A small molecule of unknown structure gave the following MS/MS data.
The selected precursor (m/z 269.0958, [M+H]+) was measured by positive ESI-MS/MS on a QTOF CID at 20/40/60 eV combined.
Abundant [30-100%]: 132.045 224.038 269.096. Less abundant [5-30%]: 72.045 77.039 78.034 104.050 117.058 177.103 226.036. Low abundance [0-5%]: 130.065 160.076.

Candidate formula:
C12H16N2O3S
Notes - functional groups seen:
amide; aniline nitrogen; sulfonamide; benzene ring
In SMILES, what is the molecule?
CN(C)C(=O)c1ccc(N2CCCS2(=O)=O)cc1
Compound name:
4-(1,1-dioxo-1lambda6,2-thiazolidin-2-yl)-N,N-dimethylbenzamide
